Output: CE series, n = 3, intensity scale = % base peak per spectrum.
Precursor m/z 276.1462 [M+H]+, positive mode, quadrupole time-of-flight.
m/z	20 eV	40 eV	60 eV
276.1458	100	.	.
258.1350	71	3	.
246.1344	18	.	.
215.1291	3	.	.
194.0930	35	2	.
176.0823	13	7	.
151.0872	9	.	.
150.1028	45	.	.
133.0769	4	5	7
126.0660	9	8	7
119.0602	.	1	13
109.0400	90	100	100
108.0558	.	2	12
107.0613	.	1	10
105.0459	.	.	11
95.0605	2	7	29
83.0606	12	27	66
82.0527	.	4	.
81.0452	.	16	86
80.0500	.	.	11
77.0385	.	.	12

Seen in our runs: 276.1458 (C13H18N5O2+) tops the low-energy scan, 109.0400 (C5H5N2O+) tops the high-energy scan.
{"fragments": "258.1350 C13H16N5O+, 246.1344 C12H16N5O+, 194.0930 C9H12N3O2+, 176.0823 C9H10N3O+, 150.1028 C8H12N3+, 119.0602 C7H7N2+, 109.0400 C5H5N2O+, 108.0558 C5H6N3+", "formula": "C13H17N5O2", "smiles": "N(C(=O)c1cncn1C)C1CCOC1c1cnn(C)c1"}
